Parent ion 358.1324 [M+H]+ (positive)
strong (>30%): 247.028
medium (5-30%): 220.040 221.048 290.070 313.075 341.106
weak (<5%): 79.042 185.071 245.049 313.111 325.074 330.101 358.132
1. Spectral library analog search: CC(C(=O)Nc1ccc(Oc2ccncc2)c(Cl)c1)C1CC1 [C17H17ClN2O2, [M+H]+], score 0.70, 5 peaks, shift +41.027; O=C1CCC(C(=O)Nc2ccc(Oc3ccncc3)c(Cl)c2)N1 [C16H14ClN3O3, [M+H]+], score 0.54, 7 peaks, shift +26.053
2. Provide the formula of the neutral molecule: C19H20ClN3O2
3. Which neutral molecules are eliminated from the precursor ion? H3N (ammonia) to 341.106
4. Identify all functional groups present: amide, primary amine, benzene ring, pyridine, aryl chloride
5. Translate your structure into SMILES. NC1(C(=O)Nc2ccc(Oc3ccncc3)c(Cl)c2)CC2(CCC2)C1
6. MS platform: Bruker timsTOF Pro 2
7. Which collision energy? 40 eV
8. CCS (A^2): 199.2
